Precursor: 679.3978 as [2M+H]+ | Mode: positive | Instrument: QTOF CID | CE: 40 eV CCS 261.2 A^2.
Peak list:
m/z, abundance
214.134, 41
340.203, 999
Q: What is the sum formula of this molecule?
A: C20H25N3O2
Q: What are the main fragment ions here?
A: 340.203 C20H26N3O2+, 214.134 C13H16N3+
Q: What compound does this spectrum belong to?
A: N-(3-{5H,6H,7H,8H-imidazo[1,2-a]pyridin-2-yl}phenyl)-3-(oxolan-2-yl)propanamide
Q: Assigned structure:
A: O=C(CCC1CCCO1)Nc1cccc(-c2cn3c(n2)CCCC3)c1
